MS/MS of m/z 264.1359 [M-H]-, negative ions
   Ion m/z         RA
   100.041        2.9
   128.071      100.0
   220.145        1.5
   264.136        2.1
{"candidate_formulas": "C13H19N3O3 (+2.0 ppm), C10H20FN3O4 (-2.3 ppm), C11H21F2N3S (+2.8 ppm); 10 CHNOPSFCl formulas within 10 ppm", "formula": "C13H19N3O3", "fragments": "128.071 C6H10NO2-", "rdbe": "6", "groups": "carboxylic acid, amide, pyrazole", "smiles": "CCn1ccc(CC(=O)N(CC(=O)O)C2CCC2)n1", "instrument": "Bruker timsTOF Pro 2", "collision_energy": "20 eV", "ccs": "242.5"}
